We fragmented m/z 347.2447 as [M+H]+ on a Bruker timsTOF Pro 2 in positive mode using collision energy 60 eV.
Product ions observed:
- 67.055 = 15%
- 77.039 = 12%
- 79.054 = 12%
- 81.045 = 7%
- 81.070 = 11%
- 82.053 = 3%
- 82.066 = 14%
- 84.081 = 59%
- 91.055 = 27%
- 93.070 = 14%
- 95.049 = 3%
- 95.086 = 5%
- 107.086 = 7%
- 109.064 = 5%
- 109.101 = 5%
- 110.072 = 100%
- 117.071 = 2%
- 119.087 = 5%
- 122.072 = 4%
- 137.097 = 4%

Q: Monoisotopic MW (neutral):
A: 346.2369
Q: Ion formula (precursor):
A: C19H31N4O2+
Q: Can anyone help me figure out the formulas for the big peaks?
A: 110.072 C5H8N3+; 91.055 C7H7+; 84.081 C5H10N+
Q: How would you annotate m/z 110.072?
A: C5H8N3+
Q: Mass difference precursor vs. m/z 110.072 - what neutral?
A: C14H23NO2
Q: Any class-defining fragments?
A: 84.081 = tetrahydropyridinium (piperidine type)
Q: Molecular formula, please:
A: C19H30N4O2
Q: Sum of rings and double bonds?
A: 7
Q: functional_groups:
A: amide; aniline nitrogen; piperidine
Q: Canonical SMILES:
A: CN(c1cccnn1)C1CCN(C(=O)CCCC2CCOCC2)CC1
